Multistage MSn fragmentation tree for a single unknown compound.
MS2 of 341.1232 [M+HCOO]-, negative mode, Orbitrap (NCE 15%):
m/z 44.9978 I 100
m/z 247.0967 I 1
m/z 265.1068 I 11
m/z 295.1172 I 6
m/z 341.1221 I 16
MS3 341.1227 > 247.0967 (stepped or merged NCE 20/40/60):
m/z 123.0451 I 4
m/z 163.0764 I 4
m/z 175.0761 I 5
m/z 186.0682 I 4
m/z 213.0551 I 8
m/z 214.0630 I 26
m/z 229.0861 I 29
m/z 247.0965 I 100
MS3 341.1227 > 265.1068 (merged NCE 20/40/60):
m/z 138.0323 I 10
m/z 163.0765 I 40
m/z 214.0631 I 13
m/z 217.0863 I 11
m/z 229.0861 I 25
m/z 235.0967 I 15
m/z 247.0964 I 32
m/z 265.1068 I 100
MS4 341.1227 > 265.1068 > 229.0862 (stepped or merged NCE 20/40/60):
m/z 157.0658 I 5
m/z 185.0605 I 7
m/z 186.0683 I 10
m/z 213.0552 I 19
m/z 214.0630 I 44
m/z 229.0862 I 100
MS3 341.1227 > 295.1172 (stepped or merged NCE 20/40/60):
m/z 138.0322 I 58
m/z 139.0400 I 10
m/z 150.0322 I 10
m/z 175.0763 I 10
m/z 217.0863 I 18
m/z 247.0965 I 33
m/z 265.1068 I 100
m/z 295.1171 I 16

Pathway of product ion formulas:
C16H21O8- -(C2H6O4)-> C14H15O4-
C16H21O8- -(C2H4O3)-> C14H17O5- -(H4O2)-> C14H13O3-
C16H21O8- -(CH2O2)-> C15H19O6-
Q: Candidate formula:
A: C15H20O6
Q: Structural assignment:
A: CC1=CC2OC3C(O)CC(C)(C34CO4)C2(CO)C(O)C1=O
Q: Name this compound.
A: Deoxynivalenol
